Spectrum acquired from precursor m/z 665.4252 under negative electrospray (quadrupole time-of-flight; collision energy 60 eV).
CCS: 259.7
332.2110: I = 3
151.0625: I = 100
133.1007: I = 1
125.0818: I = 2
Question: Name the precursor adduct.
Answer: [2M-H]-
Question: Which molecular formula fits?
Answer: C17H27N5O2
Question: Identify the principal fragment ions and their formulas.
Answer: 151.0625 C6H7N4O-
Question: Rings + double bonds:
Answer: 7
Question: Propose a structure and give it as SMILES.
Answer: CCc1nc(CNC(=O)N2CC3(CCC3)C2C2CCOCC2)n[nH]1
